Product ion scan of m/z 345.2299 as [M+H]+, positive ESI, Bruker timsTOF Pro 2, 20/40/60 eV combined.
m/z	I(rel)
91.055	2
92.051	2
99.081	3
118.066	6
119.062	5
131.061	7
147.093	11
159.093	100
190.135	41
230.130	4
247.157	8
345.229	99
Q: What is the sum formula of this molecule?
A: C19H28N4O2
Q: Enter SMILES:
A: CCn1c(CN(C)C(=O)CNC(=O)CC(C)(C)C)nc2ccccc21
Q: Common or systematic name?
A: N-({[(1-ethyl-1H-1,3-benzodiazol-2-yl)methyl](methyl)carbamoyl}methyl)-3,3-dimethylbutanamide
